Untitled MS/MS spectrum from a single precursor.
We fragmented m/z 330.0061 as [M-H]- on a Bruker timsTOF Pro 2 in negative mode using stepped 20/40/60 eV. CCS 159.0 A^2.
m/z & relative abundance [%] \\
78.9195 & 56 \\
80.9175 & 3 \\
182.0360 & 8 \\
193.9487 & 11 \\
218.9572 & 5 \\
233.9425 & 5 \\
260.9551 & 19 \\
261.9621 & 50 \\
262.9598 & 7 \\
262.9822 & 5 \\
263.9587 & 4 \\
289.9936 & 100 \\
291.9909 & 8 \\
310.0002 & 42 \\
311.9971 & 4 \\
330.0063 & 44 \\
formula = C12H12BrF2N3O
smiles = CCN(CC(F)F)C(=O)c1cc(Br)cc2[nH]cnc12
